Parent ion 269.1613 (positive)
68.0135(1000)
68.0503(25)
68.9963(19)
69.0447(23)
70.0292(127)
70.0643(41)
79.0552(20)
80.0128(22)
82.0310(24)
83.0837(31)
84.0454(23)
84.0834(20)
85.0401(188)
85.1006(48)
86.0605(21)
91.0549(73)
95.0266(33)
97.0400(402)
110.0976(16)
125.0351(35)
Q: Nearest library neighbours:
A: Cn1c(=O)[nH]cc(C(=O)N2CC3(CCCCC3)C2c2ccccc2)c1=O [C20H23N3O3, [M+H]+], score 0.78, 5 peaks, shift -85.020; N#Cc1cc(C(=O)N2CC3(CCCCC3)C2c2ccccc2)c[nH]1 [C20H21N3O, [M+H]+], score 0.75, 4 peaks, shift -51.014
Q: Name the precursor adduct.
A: [M+H]+
Q: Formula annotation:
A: C12H20N4O3
Q: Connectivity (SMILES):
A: COC(=O)c1cn(CC(=O)NC(C)C(C)(C)C)nn1
Q: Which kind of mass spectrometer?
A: Bruker timsTOF Pro 2
Q: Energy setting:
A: 60 eV
Q: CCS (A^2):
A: 170.0
